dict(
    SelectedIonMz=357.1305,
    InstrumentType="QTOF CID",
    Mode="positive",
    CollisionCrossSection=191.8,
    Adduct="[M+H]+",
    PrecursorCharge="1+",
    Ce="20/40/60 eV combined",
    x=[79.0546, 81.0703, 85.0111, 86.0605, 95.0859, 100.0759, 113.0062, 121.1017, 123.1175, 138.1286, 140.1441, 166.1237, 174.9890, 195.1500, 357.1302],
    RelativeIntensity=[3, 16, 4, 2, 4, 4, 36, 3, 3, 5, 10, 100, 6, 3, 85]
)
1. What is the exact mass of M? 356.1228
2. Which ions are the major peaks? 174.9890 C6H7O2S2+; 166.1237 C10H16NO+; 140.1441 C9H18N+; 138.1286 C9H16N+; 81.0703 C6H9+
3. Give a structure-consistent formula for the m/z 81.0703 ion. C6H9+
4. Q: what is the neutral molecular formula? C16H24N2O3S2
5. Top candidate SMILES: CS(=O)(=O)c1ccc(CNC(=O)N2CCC(C3CCCC3)C2)s1
